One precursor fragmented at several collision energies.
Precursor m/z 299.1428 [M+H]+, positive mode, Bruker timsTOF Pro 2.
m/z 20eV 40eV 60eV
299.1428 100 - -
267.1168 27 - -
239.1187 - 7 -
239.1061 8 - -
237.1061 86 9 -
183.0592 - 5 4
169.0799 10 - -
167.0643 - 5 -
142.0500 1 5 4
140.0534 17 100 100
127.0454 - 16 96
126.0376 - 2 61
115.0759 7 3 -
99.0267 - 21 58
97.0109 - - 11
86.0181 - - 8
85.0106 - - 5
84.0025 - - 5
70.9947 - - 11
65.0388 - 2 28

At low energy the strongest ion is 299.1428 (C14H23N2O3S+), but at high energy 140.0534 (C7H10NS+) outgrows it.
- Formula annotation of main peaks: 267.1168 C13H19N2O2S+, 237.1061 C12H17N2OS+, 169.0799 C8H13N2S+, 140.0534 C7H10NS+, 127.0454 C6H9NS+, 126.0376 C6H8NS+, 97.0109 C5H5S+, 65.0388 C5H5+
- MolecularFormula: C14H22N2O3S
- What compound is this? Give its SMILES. COC1(C(=O)NCCc2sc(C)nc2C)CCOCC1
- Proper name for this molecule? N-[2-(2,4-dimethyl-1,3-thiazol-5-yl)ethyl]-4-methoxyoxane-4-carboxamide
